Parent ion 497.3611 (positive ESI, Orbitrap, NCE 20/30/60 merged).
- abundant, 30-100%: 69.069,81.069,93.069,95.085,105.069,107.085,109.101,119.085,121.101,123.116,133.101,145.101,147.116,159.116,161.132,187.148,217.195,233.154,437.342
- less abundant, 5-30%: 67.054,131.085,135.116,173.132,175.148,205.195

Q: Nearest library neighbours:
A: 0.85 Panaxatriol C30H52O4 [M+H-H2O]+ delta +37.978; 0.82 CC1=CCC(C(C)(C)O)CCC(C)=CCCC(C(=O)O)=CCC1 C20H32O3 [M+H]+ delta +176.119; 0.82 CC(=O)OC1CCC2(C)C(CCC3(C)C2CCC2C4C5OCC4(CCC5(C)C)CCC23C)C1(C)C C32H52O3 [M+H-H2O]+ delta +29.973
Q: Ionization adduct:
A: [M+H-H2O]+
Q: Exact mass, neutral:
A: 514.3658
Q: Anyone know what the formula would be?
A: C32H50O5
Q: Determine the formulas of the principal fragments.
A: 217.195 C16H25+; 187.148 C14H19+; 145.101 C11H13+; 121.101 C9H13+; 119.085 C9H11+; 109.101 C8H13+; 107.085 C8H11+; 95.085 C7H11+
Q: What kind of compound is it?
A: Lipids and lipid-like molecules / Prenol lipids
Q: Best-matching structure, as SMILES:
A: CC(=O)OC1CCC2(C)C(CCC3(C)C2C(O)C=C2C4C(C)C(C)CCC4(C)CCC23C)C1(C)C(=O)O
Q: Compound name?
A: 3-O-acetyl-11-hydroxy-beta-boswellic acid
Q: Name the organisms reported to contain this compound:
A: Boswellia sacra
